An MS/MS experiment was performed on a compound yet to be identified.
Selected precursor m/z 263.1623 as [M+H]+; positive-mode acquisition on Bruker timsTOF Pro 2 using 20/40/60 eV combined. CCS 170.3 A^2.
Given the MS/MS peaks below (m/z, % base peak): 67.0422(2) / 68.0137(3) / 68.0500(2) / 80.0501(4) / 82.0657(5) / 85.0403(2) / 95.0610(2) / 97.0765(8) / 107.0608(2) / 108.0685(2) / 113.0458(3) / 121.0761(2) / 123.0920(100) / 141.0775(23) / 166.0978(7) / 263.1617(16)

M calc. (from [M+H]+): 263.1623 - 1.0073 = 262.1550 Da
12 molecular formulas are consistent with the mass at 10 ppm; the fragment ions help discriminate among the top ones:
C9H19FN6O2 -1.3 ppm, 93%
C12H18N6O +3.1 ppm, 100%
C10H23N4O2P -3.2 ppm, 93%
best_formula=C12H18N6O ppm_error=+3.1 rdbe=7
Assigned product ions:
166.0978 C8H12N3O+, loss of C4H7N3
141.0775 C5H9N4O+, loss of C7H10N2
123.0920 C7H11N2+, loss of C5H8N4O
97.0765 C5H9N2+, loss of C7H10N4O
80.0501 C5H6N+, loss of C7H13N5O
68.0137 C3H2NO+, loss of C9H17N5
Possible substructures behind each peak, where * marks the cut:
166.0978 *C(=O)NC(C)c1cn(C)nc1C
141.0775 *NC(=O)c1cnnn1CC
123.0920 *C(C)c1cn(C)nc1C
97.0765 *c1cn(C)nc1C
Confirmed: CCn1nncc1C(=O)NC(C)c1cn(C)nc1C (C12H18N6O).
